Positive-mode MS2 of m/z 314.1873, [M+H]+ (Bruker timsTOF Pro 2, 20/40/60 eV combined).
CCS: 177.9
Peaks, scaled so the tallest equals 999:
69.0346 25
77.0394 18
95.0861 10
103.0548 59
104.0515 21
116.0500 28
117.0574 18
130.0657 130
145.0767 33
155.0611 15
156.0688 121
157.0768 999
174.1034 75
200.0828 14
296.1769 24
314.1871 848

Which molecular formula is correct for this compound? C18H23N3O2. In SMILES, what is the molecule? CC(C)C1OCCC1C(=O)NCc1nccn1-c1ccccc1.
